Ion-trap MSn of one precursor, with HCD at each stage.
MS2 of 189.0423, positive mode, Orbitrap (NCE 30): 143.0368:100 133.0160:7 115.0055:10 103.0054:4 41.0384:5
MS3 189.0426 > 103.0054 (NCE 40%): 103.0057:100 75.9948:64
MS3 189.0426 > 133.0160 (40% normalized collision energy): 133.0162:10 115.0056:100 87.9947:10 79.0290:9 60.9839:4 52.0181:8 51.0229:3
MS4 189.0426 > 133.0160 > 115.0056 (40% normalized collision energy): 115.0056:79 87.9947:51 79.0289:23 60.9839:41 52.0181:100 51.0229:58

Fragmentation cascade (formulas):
C7H10ClN2O2+ -(C4H6O2)-> C3H4ClN2+
C7H10ClN2O2+ -(C3H4O)-> C4H6ClN2O+ -(H2O)-> C4H4ClN2+
- Adduct: [M+H]+
- Write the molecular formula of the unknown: C7H9ClN2O2
- Enter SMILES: CCC(C(=O)O)n1cc(Cl)cn1
